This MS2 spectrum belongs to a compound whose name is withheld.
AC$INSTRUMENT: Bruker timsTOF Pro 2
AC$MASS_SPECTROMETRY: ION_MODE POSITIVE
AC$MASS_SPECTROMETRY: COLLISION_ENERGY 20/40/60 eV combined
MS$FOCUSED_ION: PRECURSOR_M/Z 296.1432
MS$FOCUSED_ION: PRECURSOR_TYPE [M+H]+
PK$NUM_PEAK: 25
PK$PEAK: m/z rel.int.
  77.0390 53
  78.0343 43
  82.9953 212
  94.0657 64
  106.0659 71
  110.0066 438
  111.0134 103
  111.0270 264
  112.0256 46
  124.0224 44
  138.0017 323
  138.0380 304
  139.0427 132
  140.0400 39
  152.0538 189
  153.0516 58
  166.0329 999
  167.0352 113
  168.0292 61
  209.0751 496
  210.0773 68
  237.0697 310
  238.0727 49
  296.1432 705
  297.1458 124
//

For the [M+H]+ case the neutral comes to 296.1432 - 1.0073 = 295.1359 Da.
Formula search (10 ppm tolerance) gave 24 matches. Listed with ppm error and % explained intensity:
C14H21N3O2S +1.6 ppm, 86%
C9H22ClN7S +4.5 ppm, 62%
C11H19F2N3O4 +5.3 ppm, 81%
Highest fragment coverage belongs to C14H21N3O2S, which deviates by +1.6 ppm and has RDBE 6.
MS2 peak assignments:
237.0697 C11H13N2O2S+, loss of C3H9N
209.0751 C10H13N2OS+, loss of C4H9NO
166.0329 C8H8NOS+, loss of C6H14N2O
138.0380 C7H8NS+, loss of C7H14N2O2
138.0017 C6H4NOS+, loss of C8H18N2O
112.0256 C4H4N2O2+, loss of C10H18NS
110.0066 C5H4NS+, loss of C9H18N2O2
The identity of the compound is CCCNC(=O)CN(C)C(=O)c1ccnc(SCC)c1, formula C14H21N3O2S.
